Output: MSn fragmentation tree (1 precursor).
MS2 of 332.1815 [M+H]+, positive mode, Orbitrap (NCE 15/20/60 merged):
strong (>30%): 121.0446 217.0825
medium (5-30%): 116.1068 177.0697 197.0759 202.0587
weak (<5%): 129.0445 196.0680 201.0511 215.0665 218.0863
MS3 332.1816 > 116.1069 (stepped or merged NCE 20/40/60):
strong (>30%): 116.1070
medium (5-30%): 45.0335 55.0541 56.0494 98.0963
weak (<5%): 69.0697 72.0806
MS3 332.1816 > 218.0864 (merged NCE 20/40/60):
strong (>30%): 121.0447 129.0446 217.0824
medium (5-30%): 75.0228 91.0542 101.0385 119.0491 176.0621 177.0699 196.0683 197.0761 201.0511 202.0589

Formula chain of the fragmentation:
C20H24F2NO+ -(C14H10F2)-> C6H14NO+
- Which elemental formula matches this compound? C20H23F2NO
- Molecular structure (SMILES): CC(OCCN1CCCC1)(c1ccc(F)cc1)c1ccc(F)cc1
